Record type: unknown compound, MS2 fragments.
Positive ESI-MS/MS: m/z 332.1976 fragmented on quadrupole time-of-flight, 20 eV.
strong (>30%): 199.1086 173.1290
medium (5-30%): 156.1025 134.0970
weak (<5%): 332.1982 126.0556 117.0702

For [M+H]+ the neutral molecule weighs 332.1976 - 1.0073 = 331.1903.
Even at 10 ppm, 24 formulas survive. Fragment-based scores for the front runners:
C13H28F3N3OS -0.6 ppm, 67%
C15H26FN3O4 -1.2 ppm, 99%
C18H25N3O3 +2.2 ppm, 100%
C16H27F2N3S +2.9 ppm, 72%
C15H29N3O3S -8.0 ppm, 99%
Result: C18H25N3O3 (+2.2 ppm, RDBE 8). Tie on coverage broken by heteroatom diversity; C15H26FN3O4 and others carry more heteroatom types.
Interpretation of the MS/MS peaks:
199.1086 C9H15N2O3+, loss of C9H11N
173.1290 C8H17N2O2+, loss of C10H9NO
156.1025 C8H14NO2+, loss of C10H12N2O
134.0970 C9H12N+, loss of C9H14N2O3
For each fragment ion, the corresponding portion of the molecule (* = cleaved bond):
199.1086 *C(=O)NCC1CCC(C(=O)N(C)C)O1
173.1290 *NCC1CCC(C(=O)N(C)C)O1
156.1025 *CC1CCC(C(=O)N(C)C)O1
134.0970 *NC1Cc2ccccc2C1
Identity: 5-({[(2,3-dihydro-1H-inden-2-yl)carbamoyl]amino}methyl)-N,N-dimethyloxolane-2-carboxamide, C18H25N3O3, structure C1CC(C(=O)N(C)C)OC1CNC(=O)NC1Cc2ccccc2C1.
